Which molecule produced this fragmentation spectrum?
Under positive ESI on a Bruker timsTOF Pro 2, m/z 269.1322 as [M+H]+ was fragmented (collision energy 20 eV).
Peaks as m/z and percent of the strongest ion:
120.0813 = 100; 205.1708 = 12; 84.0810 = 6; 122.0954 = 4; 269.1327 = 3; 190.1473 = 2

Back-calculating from [M+H]+, 269.1322 - 1.0073 yields a neutral mass of 268.1249 Da.
There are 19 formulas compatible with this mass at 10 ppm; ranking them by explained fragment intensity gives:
C13H20N2O2S +1.4 ppm, 97%
C13H17FN2O3 +9.7 ppm, 87%
C11H14F2N6 +0.5 ppm, 85%
C8H15F3N6O -3.8 ppm, 5%
C9H20N2O7 -7.9 ppm, 5%
Taking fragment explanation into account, C13H20N2O2S ranks highest (+1.4 ppm; RDBE 5).
Consistent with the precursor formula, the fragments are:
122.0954 C8H12N+, loss of C5H9NO2S
120.0813 C8H10N+, loss of C5H11NO2S
84.0810 C5H10N+, loss of C8H11NO2S; tetrahydropyridinium (piperidine type)
Product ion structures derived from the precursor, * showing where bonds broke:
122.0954 *Nc1cccc(C)c1C
120.0813 *Nc1cccc(C)c1C
84.0810 *N1CCCCC1
Structure: C1CCCCN1S(=O)(=O)Nc1cccc(C)c1C (C13H20N2O2S).
